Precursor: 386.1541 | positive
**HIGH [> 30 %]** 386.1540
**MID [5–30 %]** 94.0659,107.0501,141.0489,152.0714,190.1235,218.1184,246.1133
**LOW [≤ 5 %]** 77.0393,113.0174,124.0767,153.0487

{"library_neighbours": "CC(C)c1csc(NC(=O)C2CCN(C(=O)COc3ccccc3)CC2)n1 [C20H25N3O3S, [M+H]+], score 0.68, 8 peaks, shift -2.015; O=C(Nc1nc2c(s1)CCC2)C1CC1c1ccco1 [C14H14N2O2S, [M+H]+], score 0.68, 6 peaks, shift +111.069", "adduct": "[M+H]+", "formula": "C20H23N3O3S", "fragments": "246.1133 C14H16NO3+, 152.0714 C8H10NO2+, 141.0489 C6H9N2S+", "diagnostic_ions": "77.0393 = phenyl", "groups": "amide; benzene ring; piperidine; thiazole", "smiles": "O=C(Nc1nc(C2CC2)cs1)C1CCCN(C(=O)COc2ccccc2)C1", "instrument": "Bruker timsTOF Pro 2", "collision_energy": "stepped 20/40/60 eV", "ccs": "183.4"}
